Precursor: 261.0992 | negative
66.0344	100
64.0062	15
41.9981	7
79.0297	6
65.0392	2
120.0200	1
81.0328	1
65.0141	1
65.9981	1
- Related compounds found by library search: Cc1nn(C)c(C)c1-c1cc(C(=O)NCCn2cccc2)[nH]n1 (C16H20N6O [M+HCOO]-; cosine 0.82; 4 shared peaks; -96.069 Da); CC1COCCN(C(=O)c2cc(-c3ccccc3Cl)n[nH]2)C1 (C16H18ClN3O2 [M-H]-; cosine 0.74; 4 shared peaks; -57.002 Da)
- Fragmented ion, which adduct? [M-H]-
- Formulas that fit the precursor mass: C10H16F2N4S (+0.4 ppm), C12H14N4O3 (-0.4 ppm), C12H22O2S2 (+1.4 ppm), C11H18O7 (+4.7 ppm), C9H15FN4O4 (-4.8 ppm); 10 CHNOPSFCl formulas within 5 ppm
- Provide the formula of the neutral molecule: C12H14N4O3
- What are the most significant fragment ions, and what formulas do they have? 79.0297 C4H3N2-, 66.0344 C4H4N-, 41.9981 CNO-
- Do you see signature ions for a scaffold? 41.9981 = cyanate
- What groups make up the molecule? carboxylic acid, amide, pyrazole
- Output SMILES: CC(NC(=O)c1cnn(C)c1-n1cccc1)C(=O)O
- Instrument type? Orbitrap ID-X
- CE: NCE 60%
